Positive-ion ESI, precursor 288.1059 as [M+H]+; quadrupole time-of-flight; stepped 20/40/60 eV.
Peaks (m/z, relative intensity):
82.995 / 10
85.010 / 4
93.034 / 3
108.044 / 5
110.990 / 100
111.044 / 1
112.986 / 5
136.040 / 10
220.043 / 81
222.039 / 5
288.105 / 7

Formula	C16H17NO2S
Smiles	O=C(Nc1cccc(OC2CCCC2)c1)c1ccsc1
Name	N-[3-(cyclopentyloxy)phenyl]thiophene-3-carboxamide
